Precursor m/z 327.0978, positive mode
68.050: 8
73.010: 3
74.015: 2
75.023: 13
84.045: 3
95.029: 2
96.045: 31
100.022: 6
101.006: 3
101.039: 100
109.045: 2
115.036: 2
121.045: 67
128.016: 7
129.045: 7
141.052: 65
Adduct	[M+H]+
Neutral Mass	326.0901
Formula	C15H16F2N2O2S
Fragments	141.052 C8H7F2+, 128.016 C5H6NOS+, 121.045 C8H6F+, 101.039 C8H5+, 100.022 C4H6NS+, 96.045 C5H6NO+, 75.023 C6H3+, 68.050 C4H6N+
Diagnostic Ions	109.045 = fluorobenzyl
Smiles	Cc1cc(CSCC(=O)NCCc2c(F)cccc2F)on1
Instrument	Bruker timsTOF Pro 2
Collision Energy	60 eV
Ccs	168.4
